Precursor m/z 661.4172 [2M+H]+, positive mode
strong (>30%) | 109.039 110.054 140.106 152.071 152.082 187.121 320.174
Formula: C18H26N4O2. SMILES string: C1CN(C(=O)c2cnn(C(C)(C)C)c2C)C(c2cccn2C)CO1. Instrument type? Bruker timsTOF Pro 2. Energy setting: 60 eV. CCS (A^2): 246.3.
